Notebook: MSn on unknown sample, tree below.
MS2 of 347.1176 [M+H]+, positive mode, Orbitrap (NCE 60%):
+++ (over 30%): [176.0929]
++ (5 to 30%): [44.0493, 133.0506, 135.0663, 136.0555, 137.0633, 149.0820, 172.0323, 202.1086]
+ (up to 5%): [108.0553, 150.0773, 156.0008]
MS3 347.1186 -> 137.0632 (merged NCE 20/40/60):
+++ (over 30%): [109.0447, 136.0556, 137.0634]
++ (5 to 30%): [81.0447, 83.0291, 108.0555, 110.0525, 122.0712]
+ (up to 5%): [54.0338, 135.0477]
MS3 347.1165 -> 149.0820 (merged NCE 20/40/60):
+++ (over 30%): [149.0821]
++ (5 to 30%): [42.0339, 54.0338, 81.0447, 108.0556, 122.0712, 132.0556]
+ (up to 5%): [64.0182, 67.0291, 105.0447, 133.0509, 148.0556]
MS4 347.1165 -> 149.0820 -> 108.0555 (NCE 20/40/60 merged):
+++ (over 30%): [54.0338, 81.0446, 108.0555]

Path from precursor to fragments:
C16H17ClFN6+ -(C8H9ClN5)-> C8H8FN+
1. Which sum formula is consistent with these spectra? C16H16ClFN6
2. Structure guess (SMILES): Cn1cnc2c(N3CCN(c4ccc(F)c(Cl)c4)CC3)ncnc21
